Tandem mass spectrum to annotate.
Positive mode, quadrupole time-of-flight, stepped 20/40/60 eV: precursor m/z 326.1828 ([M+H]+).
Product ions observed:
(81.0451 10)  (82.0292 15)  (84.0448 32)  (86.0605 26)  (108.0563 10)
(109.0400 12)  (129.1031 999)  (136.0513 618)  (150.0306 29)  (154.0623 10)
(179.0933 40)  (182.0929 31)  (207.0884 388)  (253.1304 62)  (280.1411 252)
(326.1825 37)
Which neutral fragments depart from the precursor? C2H6O (ethanol) to 280.1411
Predicted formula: C14H23N5O4
Compound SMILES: CCOC(=O)c1cnn(C)c1NC(=O)CN(C)CC(=O)N(C)C
Name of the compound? ethyl 5-(2-{[(dimethylcarbamoyl)methyl](methyl)amino}acetamido)-1-methyl-1H-pyrazole-4-carboxylate
